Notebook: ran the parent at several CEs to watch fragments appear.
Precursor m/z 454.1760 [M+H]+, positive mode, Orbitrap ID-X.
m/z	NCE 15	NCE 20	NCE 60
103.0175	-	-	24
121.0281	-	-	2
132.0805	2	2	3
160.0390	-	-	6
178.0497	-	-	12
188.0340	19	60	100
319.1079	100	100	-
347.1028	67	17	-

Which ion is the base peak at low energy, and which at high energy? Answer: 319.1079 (C19H15N2O3+) and 188.0340 (C10H6NO3+), respectively.
{"fragments": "347.1028 C20H15N2O4+; 319.1079 C19H15N2O3+; 188.0340 C10H6NO3+; 103.0175 C7H3O+", "formula": "C27H23N3O4", "smiles": "Cc1ccccc1NC(=O)C1CCc2ccccc2N1C(=O)c1ccc2c(c1)C(=O)N(C)C2=O"}
